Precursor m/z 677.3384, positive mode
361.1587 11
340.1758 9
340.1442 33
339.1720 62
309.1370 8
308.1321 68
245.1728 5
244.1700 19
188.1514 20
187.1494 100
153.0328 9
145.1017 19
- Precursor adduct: [2M+H]+
- Predicted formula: C17H26N2O3S
- Molecular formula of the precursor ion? C34H53N4O6S2+
- Proposed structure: C1CCN(C(=O)CS(=O)(=O)NC)C(c2ccc(C(C)C)cc2)C1
- Instrument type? Bruker timsTOF Pro 2
- Energy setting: 40 eV
- Collision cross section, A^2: 257.5
